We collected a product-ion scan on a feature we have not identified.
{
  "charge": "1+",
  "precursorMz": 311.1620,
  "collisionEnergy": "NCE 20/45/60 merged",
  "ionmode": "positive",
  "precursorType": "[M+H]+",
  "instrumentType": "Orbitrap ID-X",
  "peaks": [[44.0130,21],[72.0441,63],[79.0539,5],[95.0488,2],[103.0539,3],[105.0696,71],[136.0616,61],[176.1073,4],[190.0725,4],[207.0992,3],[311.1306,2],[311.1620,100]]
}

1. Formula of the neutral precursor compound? C16H18N6O
2. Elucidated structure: CC(NC(=O)CCn1cnc2c(N)ncnc21)c1ccccc1
